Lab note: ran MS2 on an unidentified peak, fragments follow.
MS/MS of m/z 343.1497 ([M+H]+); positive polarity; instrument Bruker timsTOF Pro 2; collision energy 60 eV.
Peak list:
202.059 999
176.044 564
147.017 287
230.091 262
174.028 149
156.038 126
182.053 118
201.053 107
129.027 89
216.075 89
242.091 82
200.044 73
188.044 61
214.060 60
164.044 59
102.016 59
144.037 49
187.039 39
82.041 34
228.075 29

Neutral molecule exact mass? 342.1416. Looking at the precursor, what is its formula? C14H18F3N6O+. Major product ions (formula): 230.091 C10H11F3N3+; 202.059 C8H7F3N3+; 176.044 C6H5F3N3+; 174.028 C6H3F3N3+; 147.017 C5H2F3N2+. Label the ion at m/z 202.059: C8H7F3N3+. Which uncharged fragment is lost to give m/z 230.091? C4H7N3O. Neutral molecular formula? C14H17F3N6O. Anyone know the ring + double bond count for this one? 8. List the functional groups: methoxy, aniline nitrogen, piperidine, pyrimidine, trifluoromethyl. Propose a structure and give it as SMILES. n1c(C(F)(F)F)ccnc1N1CCCCC1c1nc(COC)n[nH]1.
